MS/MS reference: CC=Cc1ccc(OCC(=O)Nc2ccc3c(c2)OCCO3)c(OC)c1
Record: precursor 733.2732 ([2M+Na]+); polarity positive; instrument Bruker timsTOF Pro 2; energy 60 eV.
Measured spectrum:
strong (>30%): 186.065 [C10H11NaO2+] 378.132 [C20H21NNaO5+]
medium (5-30%): 171.042 [C9H8NaO2+] 173.046 214.048 [C10H9NNaO3+]
weak (<5%): 227.068 [C12H12NaO3+]
CCS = 279.4
